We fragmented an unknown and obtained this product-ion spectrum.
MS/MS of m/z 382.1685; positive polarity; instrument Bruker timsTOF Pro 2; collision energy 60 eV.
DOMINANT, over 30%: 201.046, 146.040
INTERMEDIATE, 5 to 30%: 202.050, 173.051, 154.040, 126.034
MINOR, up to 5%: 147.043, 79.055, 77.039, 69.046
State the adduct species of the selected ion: [M+H]+
Formula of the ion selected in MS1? C20H21FN5O2+
What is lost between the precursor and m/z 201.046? C9H15N3O
State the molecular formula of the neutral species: C20H20FN5O2
In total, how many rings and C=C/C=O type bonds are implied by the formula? 13
Annotated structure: O=C(NC1CC(Cn2ccnc2)CC1O)c1ccc(-c2cncnc2)cc1F
